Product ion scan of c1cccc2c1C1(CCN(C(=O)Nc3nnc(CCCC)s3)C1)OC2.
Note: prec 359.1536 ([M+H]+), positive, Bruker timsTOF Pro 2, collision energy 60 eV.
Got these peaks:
large: 91.055 [C7H7+],184.055 [C7H10N3OS+],146.061 [C9H8NO+],103.055 [C8H7+],131.086 [C10H11+],117.071 [C9H9+],129.070 [C10H9+],115.055 [C9H7+]
CCS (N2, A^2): 194.2
